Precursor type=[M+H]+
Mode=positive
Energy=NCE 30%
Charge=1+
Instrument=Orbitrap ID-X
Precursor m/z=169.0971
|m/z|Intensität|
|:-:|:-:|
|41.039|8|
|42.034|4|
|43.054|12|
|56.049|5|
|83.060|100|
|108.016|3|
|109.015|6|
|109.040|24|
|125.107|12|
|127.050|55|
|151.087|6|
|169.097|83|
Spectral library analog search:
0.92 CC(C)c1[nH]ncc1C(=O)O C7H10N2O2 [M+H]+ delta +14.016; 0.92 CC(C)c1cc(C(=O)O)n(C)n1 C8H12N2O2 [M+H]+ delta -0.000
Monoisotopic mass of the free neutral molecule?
168.0899
Candidate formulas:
C8H12N2O2 (-0.3 ppm)
Identify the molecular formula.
C8H12N2O2
RDBE:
4
SMILES:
CC(C)c1c(C(=O)O)cnn1C
